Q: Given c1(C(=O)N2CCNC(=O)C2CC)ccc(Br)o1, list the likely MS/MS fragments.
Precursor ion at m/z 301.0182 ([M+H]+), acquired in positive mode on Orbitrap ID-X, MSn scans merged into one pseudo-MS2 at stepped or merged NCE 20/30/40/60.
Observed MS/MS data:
> 215.9655/999
> 172.9232/889
> 116.9334/224
> 273.0232/158
> 66.0099/127
> 110.0712/55
> 152.0819/49
> 301.0184/34
